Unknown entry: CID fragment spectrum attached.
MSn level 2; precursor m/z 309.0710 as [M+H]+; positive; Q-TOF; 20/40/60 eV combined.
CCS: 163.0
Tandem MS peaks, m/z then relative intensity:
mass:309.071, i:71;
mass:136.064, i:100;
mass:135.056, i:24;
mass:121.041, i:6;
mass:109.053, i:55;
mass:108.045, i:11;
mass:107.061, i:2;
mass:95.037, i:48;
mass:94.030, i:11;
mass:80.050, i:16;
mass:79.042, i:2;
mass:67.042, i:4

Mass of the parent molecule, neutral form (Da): 308.0631
Q: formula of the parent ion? C14H14FN2O3S+
Assign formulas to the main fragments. 80.050 C5H6N+; 67.042 C4H5N+
Fragment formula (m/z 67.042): C4H5N+
Anyone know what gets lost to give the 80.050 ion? C9H8FNO3S
Which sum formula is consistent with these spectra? C14H13FN2O3S
Sum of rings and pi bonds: 9
Contained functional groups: aniline nitrogen, sulfonamide, benzene ring, pyridine, aryl fluoride
Give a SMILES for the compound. O1CCN(S(=O)(=O)c2cc(F)ccc2C)c2cccnc21
